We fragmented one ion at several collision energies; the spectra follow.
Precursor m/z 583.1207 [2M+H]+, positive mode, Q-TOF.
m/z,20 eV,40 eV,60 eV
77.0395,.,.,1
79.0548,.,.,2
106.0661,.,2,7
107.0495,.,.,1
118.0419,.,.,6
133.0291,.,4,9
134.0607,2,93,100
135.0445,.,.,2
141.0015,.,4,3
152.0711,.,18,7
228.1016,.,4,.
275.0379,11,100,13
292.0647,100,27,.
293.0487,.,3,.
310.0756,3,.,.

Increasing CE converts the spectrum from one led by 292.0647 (C14H14NO4S+) to one led by 134.0607 (C8H8NO+).
1. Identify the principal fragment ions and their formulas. 292.0647 C14H14NO4S+; 275.0379 C14H11O4S+; 134.0607 C8H8NO+
2. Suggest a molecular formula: C14H13NO4S
3. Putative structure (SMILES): c1cc(S(=O)(=O)Cc2cccc(C(N)=O)c2)ccc1O
